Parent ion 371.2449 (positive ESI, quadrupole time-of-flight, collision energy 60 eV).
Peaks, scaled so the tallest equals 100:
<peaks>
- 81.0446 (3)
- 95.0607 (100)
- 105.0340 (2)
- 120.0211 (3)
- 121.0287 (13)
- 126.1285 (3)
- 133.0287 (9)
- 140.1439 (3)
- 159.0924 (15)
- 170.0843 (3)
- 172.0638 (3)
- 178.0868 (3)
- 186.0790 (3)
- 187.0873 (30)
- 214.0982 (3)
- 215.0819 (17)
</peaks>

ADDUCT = [M+H]+
FORMULA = C21H30N4O2
GROUPS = amide, tertiary amine, benzene ring, piperidine, imidazole
SMILES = CC1CCCN(C(C)CNC(=O)c2ccc(OCc3nccn3C)cc2)C1
NAME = 4-[(1-methyl-1H-imidazol-2-yl)methoxy]-N-[2-(3-methylpiperidin-1-yl)propyl]benzamide
